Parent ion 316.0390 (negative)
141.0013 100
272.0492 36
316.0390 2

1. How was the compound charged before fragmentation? [M-H]-
2. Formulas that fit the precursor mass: C15H4FN7O (+0.4 ppm), C14H11N3O4S (-2.4 ppm), C17H13ClFNS (+6.8 ppm), C10H17Cl2NO6 (+9.4 ppm), C8H13F2N3O6S (-9.6 ppm); 72 CHNOPSFCl formulas within 10 ppm
3. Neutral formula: C14H11N3O4S
4. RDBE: 11
5. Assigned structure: c1cccc(S(=O)(=O)Nc2ccc3[nH]nc(C(=O)O)c3c2)c1
6. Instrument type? Bruker timsTOF Pro 2
7. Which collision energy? 20 eV
8. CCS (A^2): 173.9
